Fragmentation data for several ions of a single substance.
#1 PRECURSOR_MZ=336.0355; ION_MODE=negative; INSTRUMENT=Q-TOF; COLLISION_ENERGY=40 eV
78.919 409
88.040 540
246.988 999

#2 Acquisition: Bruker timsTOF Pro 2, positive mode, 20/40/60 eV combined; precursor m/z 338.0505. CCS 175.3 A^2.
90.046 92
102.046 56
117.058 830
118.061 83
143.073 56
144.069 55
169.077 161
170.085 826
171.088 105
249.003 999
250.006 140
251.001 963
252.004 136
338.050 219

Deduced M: 337.0428 from 336.0355 as [M-H]-, 337.0432 from 338.0505 as [M+H]+.
Provide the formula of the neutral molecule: C14H16BrN3O2
Major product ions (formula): from the [M-H]- precursor, 246.988 C11H8BrN2-, 88.040 C3H6NO2-, 78.919 Br-
SMILES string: COCC(=O)NC(C)c1nc(-c2ccc(Br)cc2)c[nH]1
